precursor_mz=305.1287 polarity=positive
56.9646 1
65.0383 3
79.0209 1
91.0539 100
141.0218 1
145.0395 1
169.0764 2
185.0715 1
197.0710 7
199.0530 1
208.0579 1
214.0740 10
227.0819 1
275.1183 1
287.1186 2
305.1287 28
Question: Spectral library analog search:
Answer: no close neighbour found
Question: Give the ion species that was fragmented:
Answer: [M+H]+
Question: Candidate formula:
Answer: C19H16N2O2
Question: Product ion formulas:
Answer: 214.0740 C12H10N2O2+; 197.0710 C12H9N2O+; 91.0539 C7H7+
Question: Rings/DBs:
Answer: 13
Question: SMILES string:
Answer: OCc1ccc(-c2nn(Cc3ccccc3)c3ccccc23)o1
Question: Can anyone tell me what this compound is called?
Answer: yc-1
Question: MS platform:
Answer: Orbitrap ID-X
Question: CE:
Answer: merged NCE 20/30/60
